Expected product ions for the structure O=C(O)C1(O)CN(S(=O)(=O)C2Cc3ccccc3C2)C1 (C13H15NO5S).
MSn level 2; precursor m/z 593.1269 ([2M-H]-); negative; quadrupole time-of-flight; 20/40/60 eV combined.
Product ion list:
296.0610 <1.00> "C13H14NO5S-"
181.0331 <0.36> "C9H9O2S-"
114.0194 <0.07> "C4H4NO3-"
114.0225 <0.03>
64.9694 <0.03> "HO2S-"
